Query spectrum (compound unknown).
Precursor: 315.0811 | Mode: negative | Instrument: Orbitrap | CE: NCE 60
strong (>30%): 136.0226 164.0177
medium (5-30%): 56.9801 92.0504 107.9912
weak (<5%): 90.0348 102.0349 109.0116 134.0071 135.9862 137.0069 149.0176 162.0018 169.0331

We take [M-H]-, so the intact neutral weighs 315.0811 + 1.0073 = 316.0884 Da.
Accurate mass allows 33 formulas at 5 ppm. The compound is C16H16N2O3S (+0.7 ppm, 10 rings plus double bonds).
Which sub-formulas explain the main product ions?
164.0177 C8H6NOS-, loss of C8H9NO2
136.0226 C7H6NS-, loss of C9H9NO3
107.9912 C5H2NS-, loss of C11H13NO3
92.0504 C6H6N-, loss of C10H9NO3S
Putative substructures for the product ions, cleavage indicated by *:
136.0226 *Nc1sc2c(c1*)CCC2
92.0504 *Nc1ccccc1
Compound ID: methyl 2-[(phenylcarbamoyl)amino]-5,6-dihydro-4H-cyclopenta[b]thiophene-3-carboxylate; molecular formula C16H16N2O3S; SMILES c12c(sc(NC(=O)Nc3ccccc3)c1C(=O)OC)CCC2
